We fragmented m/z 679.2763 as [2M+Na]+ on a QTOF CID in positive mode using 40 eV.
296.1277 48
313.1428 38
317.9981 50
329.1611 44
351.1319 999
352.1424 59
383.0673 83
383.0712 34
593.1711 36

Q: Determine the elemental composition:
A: C18H20N2O4
Q: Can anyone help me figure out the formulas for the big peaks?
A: 351.1319 C18H20N2NaO4+, 296.1277 C18H18NO3+
Q: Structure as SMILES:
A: Cc1noc(C)c1C(C)C(=O)N1CCC(C(=O)O)c2ccccc21
